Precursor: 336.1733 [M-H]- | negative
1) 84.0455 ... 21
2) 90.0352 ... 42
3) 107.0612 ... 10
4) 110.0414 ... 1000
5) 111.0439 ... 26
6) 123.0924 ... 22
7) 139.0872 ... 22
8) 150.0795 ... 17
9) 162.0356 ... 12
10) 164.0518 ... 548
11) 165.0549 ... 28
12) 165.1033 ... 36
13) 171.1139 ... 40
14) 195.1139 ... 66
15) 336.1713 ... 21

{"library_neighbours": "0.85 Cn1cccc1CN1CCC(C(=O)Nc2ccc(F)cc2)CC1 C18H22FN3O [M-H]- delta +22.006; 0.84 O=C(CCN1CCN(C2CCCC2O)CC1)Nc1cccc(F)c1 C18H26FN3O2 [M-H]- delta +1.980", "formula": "C17H24FN3O3", "precursor_ion": "C17H23FN3O3-", "smiles": "O=C(CCN1CCN2CCOCC2(CO)C1)Nc1cccc(F)c1", "instrument": "Bruker timsTOF Pro 2", "collision_energy": "40 eV", "ccs": "178.5"}
